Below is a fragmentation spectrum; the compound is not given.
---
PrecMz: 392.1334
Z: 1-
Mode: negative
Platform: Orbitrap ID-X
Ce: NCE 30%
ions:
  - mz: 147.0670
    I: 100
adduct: [M-H]-
neutral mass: 393.1413
precursor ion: C18H17F3N5O2-
fragments: 147.0670 C7H7N4-
formula: C18H18F3N5O2
rdbe: 11
groups: urea, benzene ring, pyrazole, pyrimidine, trifluoromethyl
smiles: Cc1cc2nccc(NC(=O)NCc3ccc(COCC(F)(F)F)cc3)n2n1
